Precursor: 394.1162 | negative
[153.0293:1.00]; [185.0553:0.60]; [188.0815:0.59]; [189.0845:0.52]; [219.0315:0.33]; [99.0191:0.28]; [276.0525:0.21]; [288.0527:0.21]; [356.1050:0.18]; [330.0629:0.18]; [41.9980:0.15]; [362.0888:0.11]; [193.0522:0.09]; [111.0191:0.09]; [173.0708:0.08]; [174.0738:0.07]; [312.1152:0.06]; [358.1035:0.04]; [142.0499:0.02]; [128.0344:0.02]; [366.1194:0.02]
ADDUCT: [M-H]-
FORMULA: C18H22ClN3O5
DIAGNOSTIC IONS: 41.9980 = cyanate
SMILES: COC(=O)CCC(NC(=O)NCCc1c[nH]c2ccc(Cl)cc12)C(=O)OC
INSTRUMENT: Orbitrap ID-X
COLLISION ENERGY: NCE 20%
